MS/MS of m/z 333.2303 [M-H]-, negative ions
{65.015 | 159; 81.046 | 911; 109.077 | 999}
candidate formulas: C18H30N4O2 (+2.1 ppm), C13H31ClN8 (+4.7 ppm), C17H34O6 (+6.1 ppm); 13 CHNOPSFCl formulas within 10 ppm
formula: C18H30N4O2
fragments: 109.077 C6H9N2-, 81.046 C4H5N2-, 65.015 C3HN2-
rdbe: 6
smiles: CCCc1cc(C(=O)NCC2(N3CCCCC3)CCOCC2)[nH]n1
instrument: Bruker timsTOF Pro 2
collision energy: 60 eV
ccs: 191.6
